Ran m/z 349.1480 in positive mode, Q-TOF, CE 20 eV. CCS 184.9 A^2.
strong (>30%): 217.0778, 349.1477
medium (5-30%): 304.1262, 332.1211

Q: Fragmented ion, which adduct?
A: [M+H]+
Q: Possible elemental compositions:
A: C17H18F2N4O2 (+2.7 ppm), C13H27Cl2FN2O3 (+7.0 ppm), C12H25FO10 (-7.0 ppm); 71 CHNOPSFCl formulas within 10 ppm
Q: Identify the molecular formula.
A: C17H18F2N4O2
Q: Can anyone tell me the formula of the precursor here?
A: C17H19F2N4O2+
Q: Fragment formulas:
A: 332.1211 C17H16F2N3O2+, 304.1262 C16H16F2N3O+
Q: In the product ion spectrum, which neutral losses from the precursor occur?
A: H3N (ammonia) to 332.1211; CH3NO (formamide (or NH3 + CO)) to 304.1262
Q: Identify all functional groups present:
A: amide; benzene ring; pyrrolidine; pyrazole; aryl fluoride
Q: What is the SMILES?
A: Cc1cc(C)n(-c2ccc(C(=O)N3CC(F)CC3C(N)=O)cc2F)n1
